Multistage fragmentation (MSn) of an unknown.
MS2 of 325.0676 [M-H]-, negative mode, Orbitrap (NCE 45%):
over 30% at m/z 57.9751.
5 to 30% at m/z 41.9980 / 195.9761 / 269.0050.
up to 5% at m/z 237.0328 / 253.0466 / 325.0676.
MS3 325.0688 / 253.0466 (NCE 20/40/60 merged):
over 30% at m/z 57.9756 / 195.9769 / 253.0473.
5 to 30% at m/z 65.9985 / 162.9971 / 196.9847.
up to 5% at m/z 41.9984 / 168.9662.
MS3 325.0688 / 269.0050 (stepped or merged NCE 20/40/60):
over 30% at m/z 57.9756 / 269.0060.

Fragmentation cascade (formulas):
C14H17N2O3S2-, minus C3H4O2 gives C11H13N2OS2-
C14H17N2O3S2-, minus C4H8 gives C10H9N2O3S2-
formula: C14H18N2O3S2
smiles: CCCCSc1nc2sc(C(=O)OCC)c(C)c2c(=O)[nH]1
